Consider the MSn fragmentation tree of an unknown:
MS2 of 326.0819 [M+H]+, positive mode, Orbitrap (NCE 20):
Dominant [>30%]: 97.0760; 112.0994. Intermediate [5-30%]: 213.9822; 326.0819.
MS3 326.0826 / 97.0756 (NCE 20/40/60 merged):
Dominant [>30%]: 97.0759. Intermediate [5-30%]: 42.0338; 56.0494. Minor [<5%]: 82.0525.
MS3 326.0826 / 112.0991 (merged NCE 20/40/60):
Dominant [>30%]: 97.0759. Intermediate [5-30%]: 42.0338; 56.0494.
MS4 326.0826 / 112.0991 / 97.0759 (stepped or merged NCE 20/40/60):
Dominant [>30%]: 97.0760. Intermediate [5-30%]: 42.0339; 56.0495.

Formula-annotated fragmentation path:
C15H18Cl2N3O+, minus C10H9Cl2NO gives C5H9N2+
C15H18Cl2N3O+, minus C9H6Cl2NO gives C6H12N2+, minus CH3 gives C5H9N2+
Question: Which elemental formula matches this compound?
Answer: C15H17Cl2N3O
Question: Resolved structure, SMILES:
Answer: COc1c(C(C#N)N2N=C(C)CC2(C)C)ccc(Cl)c1Cl
